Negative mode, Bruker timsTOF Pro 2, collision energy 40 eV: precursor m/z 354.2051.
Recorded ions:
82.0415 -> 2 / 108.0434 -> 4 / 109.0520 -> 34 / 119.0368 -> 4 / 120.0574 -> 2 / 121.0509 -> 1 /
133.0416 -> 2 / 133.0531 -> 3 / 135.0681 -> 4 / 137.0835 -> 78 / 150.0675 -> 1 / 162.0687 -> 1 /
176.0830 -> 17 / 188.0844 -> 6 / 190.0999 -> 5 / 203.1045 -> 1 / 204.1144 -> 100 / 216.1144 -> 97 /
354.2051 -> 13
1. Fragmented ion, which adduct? [M-H]-
2. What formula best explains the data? C18H25N7O
3. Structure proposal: c1(NCC)nccnc1N1CCC(c2cc(O)nc(N3CCCC3)n2)C1
